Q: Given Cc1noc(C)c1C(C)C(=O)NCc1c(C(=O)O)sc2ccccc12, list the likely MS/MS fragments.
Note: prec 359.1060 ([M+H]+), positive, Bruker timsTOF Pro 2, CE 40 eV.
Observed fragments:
# Peak m/z,INTENSITY,Annotation
191.016,100,C10H7O2S+
190.033,22,C10H8NOS+
163.021,6,C9H7OS+
147.027,18,C9H7S+
135.027,25,C8H7S+
124.076,26,C7H10NO+
91.055,4,
82.066,18,C5H8N+
Ion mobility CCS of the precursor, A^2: 179.0
